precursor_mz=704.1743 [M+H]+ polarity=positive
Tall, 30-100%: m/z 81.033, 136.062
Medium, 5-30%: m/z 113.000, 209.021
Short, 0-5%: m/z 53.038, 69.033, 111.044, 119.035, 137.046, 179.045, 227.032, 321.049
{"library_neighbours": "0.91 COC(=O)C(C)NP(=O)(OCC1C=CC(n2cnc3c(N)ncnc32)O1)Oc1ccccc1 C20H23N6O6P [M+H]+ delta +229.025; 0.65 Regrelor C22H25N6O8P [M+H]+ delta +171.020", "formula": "C25H34N7O13PS", "fragments": "136.062 C5H6N5+; 81.033 C5H5O+; 53.038 C4H5+", "diagnostic_ions": "136.062 = protonated adenine", "groups": "alcohol, methoxy, imidazole, pyrimidine", "smiles": "COC1C(OP(=O)(OCC2OC(n3cnc4c(N)ncnc43)CC2O)SCOC(=O)OC(C)C)C(CO)OC1n1ccc(=O)[nH]c1=O", "name": "Inarigivir soproxil", "instrument": "Orbitrap ID-X", "collision_energy": "NCE 15/20/30/60 merged"}
